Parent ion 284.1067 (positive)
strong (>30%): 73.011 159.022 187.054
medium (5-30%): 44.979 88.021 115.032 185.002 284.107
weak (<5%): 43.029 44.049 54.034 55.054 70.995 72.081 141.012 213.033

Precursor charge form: [M+H]+. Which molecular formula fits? C12H17N3O3S. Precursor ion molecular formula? C12H18N3O3S+. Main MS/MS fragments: 187.054 C7H11N2O2S+; 159.022 C5H7N2O2S+; 115.032 C4H7N2S+. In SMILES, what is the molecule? CCOC(=O)c1sc(NC(=O)NCC2CC2)nc1C. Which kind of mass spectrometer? Orbitrap ID-X, MSn scans merged into one pseudo-MS2. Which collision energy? stepped or merged NCE 15/20/30/40/60.
